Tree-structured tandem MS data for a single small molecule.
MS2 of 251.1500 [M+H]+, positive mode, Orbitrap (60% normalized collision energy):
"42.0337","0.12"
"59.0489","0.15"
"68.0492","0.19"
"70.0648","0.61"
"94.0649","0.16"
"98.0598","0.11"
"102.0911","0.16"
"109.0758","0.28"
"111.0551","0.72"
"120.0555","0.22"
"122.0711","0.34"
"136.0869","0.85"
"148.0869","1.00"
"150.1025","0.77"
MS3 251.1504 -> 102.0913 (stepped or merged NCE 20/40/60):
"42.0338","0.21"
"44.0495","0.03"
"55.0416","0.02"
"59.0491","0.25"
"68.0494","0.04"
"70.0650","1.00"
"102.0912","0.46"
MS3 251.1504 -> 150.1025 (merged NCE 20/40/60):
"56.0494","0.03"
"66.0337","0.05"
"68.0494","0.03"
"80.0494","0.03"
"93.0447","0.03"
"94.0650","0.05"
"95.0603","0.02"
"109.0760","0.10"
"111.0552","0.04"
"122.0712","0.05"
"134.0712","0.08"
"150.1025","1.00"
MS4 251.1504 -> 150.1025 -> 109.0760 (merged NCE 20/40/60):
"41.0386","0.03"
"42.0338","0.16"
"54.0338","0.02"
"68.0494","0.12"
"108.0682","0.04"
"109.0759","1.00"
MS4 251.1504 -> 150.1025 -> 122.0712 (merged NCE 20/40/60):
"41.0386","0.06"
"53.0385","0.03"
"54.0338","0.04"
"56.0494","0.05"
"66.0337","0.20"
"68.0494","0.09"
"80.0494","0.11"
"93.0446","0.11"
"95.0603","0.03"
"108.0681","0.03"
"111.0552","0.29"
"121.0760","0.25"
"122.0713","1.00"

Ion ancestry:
C12H19N4O2+ -(C7H7N3O)-> C5H12NO+
C12H19N4O2+ -(C4H7NO2)-> C8H12N3+ -(C2H3N)-> C6H9N2+
C12H19N4O2+ -(C4H7NO2)-> C8H12N3+ -(C2H4)-> C6H8N3+
Neutral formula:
C12H18N4O2
Which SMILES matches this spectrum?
COCCN1CCN(c2nccc(C)n2)CC1=O
